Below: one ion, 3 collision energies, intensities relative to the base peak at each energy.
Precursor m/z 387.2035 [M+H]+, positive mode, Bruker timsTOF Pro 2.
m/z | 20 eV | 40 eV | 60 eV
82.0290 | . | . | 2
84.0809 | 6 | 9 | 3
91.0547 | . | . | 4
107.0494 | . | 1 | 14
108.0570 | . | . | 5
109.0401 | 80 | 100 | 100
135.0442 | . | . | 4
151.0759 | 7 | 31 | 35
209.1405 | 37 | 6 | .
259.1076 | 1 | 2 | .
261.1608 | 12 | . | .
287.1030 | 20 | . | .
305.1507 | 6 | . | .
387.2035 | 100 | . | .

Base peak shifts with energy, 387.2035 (C20H27N4O4+) first, then 109.0401 (C5H5N2O+) at the top of the ramp.
Fragments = 287.1030 C15H15N2O4+, 261.1608 C15H21N2O2+, 209.1405 C10H17N4O+, 151.0759 C9H11O2+, 109.0401 C5H5N2O+, 107.0494 C7H7O+
Formula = C20H26N4O4
Smiles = COc1ccc(CC(=O)N2CCC(NC(=O)c3cnn(C)c3)CC2)cc1OC
